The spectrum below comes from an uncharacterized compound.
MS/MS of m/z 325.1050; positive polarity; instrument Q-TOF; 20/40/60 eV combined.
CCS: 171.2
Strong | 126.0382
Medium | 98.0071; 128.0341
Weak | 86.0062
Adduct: [M+H]+
Formula: C15H20N2O2S2
Groups: sulfonamide; benzene ring; thiazole
Name: 2,4,6-trimethyl-N-[2-(1,3-thiazol-2-yl)propan-2-yl]benzene-1-sulfonamide
Smiles: Cc1cc(C)c(S(=O)(=O)NC(C)(C)c2nccs2)c(C)c1
